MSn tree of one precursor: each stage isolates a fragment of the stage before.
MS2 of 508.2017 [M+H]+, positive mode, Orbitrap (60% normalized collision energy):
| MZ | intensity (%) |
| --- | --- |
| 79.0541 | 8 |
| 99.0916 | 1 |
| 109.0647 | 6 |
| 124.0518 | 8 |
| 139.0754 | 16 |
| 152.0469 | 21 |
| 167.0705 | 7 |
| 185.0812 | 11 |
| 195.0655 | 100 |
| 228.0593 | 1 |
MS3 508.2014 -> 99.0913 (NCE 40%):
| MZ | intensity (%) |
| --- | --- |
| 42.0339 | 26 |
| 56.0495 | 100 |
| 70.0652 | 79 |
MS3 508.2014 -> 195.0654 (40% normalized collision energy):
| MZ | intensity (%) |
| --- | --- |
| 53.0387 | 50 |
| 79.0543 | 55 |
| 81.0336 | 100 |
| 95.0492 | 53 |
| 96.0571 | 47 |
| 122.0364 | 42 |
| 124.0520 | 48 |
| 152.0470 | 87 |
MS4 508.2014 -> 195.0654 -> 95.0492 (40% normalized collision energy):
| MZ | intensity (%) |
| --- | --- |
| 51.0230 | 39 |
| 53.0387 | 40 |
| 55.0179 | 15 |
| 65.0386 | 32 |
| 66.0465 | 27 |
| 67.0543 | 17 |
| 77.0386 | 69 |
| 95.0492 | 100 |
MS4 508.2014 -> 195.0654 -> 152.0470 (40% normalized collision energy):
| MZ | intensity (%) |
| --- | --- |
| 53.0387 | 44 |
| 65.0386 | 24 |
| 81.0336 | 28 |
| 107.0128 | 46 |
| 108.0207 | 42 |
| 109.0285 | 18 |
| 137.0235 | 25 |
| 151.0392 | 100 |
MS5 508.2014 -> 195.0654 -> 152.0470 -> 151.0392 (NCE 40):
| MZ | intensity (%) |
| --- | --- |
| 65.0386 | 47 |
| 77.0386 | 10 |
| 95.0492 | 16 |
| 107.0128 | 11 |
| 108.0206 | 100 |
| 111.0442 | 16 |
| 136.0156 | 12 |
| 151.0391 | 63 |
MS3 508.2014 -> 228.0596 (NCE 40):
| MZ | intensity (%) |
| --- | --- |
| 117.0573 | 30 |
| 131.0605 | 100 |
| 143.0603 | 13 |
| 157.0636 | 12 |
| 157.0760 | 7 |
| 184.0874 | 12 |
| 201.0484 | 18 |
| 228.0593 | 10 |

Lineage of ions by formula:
C26H30N5O4S+ -(C21H19N3O4S)-> C5H11N2+
C26H30N5O4S+ -(C16H19N5S)-> C10H11O4+ -(C2H3O)-> C8H8O3+ -(H)-> C8H7O3+
C26H30N5O4S+ -(C14H20N2O4)-> C12H10N3S+
1. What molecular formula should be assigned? C26H29N5O4S
2. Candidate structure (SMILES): COc1cc(C(=O)Nc2ccccc2-c2cn3c(CN4CCNCC4)csc3n2)cc(OC)c1OC
